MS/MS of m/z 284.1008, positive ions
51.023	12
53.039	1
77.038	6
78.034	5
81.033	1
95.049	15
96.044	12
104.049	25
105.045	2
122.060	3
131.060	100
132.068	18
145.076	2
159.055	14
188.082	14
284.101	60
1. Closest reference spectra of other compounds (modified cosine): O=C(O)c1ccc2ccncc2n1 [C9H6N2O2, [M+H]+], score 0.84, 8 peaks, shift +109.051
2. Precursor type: [M+H]+
3. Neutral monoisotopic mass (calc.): 283.0932
4. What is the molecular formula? C13H12F3N3O
5. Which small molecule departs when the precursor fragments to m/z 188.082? C3H3F3
6. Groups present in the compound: amide; pyridine; trifluoromethyl
7. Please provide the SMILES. O=C(Cc1c[nH]c2ncccc12)N1CC(C(F)(F)F)C1
8. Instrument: Orbitrap ID-X, MSn scans merged into one pseudo-MS2
9. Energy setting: merged NCE 20/40/45/60
